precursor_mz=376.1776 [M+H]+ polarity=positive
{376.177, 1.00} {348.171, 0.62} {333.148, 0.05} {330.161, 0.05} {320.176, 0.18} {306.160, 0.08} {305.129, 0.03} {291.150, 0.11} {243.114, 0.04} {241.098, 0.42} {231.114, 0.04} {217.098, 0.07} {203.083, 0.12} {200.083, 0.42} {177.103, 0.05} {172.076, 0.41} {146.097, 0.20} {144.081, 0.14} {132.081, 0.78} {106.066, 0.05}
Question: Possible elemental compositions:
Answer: C21H21N5O2 (+2.1 ppm), C20H26ClN3O2 (-2.7 ppm), C13H25F4N5OS (-3.4 ppm), C14H26FN7S2 (+7.5 ppm), C10H27ClFN9OS (-7.6 ppm); 72 CHNOPSFCl formulas within 10 ppm
Question: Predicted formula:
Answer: C21H21N5O2
Question: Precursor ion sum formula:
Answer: C21H22N5O2+
Question: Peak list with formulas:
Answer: 200.083 C11H10N3O+; 144.081 C10H10N+; 132.081 C9H10N+
Question: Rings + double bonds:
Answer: 14
Question: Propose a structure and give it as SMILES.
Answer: Cc1ccc(-n2nnc(C(=O)Nc3ccc4c(c3)C(=O)N(C)CC4)c2C)cc1
Question: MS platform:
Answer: Bruker timsTOF Pro 2
Question: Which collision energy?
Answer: 20 eV
Question: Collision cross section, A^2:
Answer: 201.2
